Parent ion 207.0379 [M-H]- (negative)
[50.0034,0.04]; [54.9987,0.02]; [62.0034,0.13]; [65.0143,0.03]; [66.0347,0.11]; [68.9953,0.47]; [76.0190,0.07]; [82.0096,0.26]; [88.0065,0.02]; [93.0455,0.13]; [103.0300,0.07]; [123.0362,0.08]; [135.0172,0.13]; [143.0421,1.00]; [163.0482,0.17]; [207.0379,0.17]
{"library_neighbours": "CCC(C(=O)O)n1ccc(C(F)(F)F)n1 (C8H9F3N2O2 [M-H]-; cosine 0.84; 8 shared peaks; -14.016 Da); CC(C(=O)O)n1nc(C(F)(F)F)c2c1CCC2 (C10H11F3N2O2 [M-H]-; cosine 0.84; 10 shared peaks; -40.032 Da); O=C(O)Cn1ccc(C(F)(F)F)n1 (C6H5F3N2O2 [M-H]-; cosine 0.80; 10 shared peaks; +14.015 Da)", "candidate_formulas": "C5H12N4OS2 (-0.4 ppm), C10H6F2N2O (+1.7 ppm), C7H7F3N2O2 (-3.8 ppm); 4 CHNOPSFCl formulas within 5 ppm", "formula": "C7H7F3N2O2", "precursor_ion": "C7H6F3N2O2-", "fragments": "163.0482 C6H6F3N2-; 143.0421 C6H5F2N2-; 135.0172 C4H2F3N2-; 123.0362 C6H4FN2-; 103.0300 C6H3N2-; 93.0455 C5H5N2-; 76.0190 C5H2N-; 68.9953 CF3-", "smiles": "CC(C(=O)O)n1ccc(C(F)(F)F)n1", "instrument": "Orbitrap ID-X, MSn scans merged into one pseudo-MS2", "collision_energy": "NCE 20/30/40/60 merged"}
